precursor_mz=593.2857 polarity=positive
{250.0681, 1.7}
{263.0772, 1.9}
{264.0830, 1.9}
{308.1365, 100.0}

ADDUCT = [2M+Na]+
FORMULA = C16H19N3O2
FRAGMENTS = 308.1365 C16H19N3NaO2+
RDBE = 9
INSTRUMENT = Bruker timsTOF Pro 2
COLLISION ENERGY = 60 eV
CCS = 260.8
